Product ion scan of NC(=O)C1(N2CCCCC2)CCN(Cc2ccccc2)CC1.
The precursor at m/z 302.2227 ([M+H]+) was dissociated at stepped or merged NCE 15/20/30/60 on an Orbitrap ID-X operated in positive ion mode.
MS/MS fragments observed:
- 44.0493|25 (C2H6N+)
- 55.0540|80 (C4H7+)
- 70.0648|36 (C4H8N+)
- 91.0539|282 (C7H7+)
- 98.0597|999 (C5H8NO+)
- 138.1274|35 (C9H16N+)
- 188.1069|26 (C12H14NO+)
- 217.1337|495 (C13H17N2O+)
- 257.2012|59 (C17H25N2+)
- 302.2229|848 (C18H28N3O+)
